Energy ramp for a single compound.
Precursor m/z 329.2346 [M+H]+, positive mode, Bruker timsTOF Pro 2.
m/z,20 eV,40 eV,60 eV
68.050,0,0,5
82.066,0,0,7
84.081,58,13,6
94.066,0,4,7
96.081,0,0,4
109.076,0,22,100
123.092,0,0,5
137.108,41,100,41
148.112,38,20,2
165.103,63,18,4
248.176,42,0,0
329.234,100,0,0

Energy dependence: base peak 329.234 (C19H29N4O+) at low CE -> 109.076 (C6H9N2+) at high CE.
Key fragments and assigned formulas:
248.176 C14H22N3O+; 165.103 C9H13N2O+; 148.112 C10H14N+; 137.108 C8H13N2+; 109.076 C6H9N2+; 84.081 C5H10N+
Best-fit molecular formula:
C19H28N4O
What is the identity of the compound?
2-(1-ethyl-3,5-dimethyl-1H-pyrazol-4-yl)-1-[2-(1-methyl-1H-pyrrol-2-yl)piperidin-1-yl]ethan-1-one
Structure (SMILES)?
CCn1nc(C)c(CC(=O)N2CCCCC2c2cccn2C)c1C
